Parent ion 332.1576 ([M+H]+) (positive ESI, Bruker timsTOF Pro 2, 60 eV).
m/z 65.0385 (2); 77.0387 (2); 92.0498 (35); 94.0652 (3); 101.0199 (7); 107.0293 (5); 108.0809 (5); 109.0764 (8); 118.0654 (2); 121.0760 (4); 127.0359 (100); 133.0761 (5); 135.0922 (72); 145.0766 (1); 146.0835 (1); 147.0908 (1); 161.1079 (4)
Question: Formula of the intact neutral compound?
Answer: C18H19F2N3O
Question: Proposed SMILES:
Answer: Cc1ccnc(N2CCN(C(=O)Cc3ccc(F)c(F)c3)CC2)c1
